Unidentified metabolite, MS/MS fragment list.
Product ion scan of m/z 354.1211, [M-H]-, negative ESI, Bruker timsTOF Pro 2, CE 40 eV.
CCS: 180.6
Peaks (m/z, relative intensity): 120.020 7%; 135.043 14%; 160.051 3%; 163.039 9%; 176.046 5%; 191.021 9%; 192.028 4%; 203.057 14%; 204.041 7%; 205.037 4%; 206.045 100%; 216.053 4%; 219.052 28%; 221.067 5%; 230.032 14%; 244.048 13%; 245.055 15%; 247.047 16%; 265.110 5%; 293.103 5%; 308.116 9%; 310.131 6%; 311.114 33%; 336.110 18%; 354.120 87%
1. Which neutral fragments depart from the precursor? H2O (water) to 336.110
2. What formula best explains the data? C17H17N5O4
3. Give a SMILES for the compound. N(Cc1ccccc1)C(=O)CCc1nc2c(=O)[nH]c(=O)n(C)c2nc1O
